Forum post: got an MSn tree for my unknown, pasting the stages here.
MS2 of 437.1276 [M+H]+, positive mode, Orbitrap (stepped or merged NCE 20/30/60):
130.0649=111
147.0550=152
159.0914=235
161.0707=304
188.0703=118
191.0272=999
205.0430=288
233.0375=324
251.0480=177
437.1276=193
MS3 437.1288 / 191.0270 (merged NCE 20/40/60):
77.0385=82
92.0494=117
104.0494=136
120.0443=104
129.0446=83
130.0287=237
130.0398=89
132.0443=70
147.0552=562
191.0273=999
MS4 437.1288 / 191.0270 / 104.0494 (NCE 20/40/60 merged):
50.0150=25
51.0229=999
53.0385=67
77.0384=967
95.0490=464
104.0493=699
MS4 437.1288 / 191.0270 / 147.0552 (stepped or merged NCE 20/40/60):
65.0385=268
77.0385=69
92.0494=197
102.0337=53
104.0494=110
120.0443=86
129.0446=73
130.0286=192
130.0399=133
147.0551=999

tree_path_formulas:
C22H21N4O4S+, minus C13H14N2O3 gives C9H7N2OS+, minus CS gives C8H7N2O+
Formula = C22H20N4O4S
Class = Organic acids and derivatives > Carboxylic acids and derivatives
Smiles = O=C(CCSc1nc(=O)c2ccccc2[nH]1)NC(Cc1c[nH]c2ccccc12)C(=O)O
